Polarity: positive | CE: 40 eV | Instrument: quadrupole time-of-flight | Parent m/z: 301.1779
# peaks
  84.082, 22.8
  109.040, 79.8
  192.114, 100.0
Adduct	[M+H]+
Neutral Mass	300.1699
Formula	C15H20N6O
Rdbe	9
Smiles	Cc1cc(C(=O)N2CCCC2Cn2cc(C3CC3)nn2)[nH]n1
